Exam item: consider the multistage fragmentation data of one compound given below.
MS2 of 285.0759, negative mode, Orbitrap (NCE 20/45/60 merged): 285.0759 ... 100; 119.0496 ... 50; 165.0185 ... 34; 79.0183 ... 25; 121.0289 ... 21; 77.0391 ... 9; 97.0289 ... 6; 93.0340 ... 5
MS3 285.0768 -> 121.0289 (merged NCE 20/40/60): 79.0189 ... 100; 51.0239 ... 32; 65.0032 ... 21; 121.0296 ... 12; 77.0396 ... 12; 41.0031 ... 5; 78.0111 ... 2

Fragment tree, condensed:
C16H13O5- -(C9H8O3)-> C7H5O2-
Q: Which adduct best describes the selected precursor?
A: [M-H]-
Q: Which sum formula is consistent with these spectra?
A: C16H14O5
Q: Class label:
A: Phenylpropanoids and polyketides > Flavonoids
Q: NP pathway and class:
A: Shikimates and Phenylpropanoids; Flavonoids; Flavanones
Q: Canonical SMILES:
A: Cc1c(O)cc2c(c1O)C(=O)CC(c1ccc(O)cc1)O2
Q: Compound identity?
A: Poriol
